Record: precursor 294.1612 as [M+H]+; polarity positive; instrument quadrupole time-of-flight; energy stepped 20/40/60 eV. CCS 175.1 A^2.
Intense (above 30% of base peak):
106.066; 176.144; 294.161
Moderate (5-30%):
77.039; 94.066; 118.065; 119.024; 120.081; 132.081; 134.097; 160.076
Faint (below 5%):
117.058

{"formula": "C18H19N3O", "smiles": "CCC1(CC)CN(C(=O)c2cc(C#N)c[nH]2)c2ccccc21", "name": "5-(3,3-diethyl-2,3-dihydro-1H-indole-1-carbonyl)-1H-pyrrole-3-carbonitrile"}
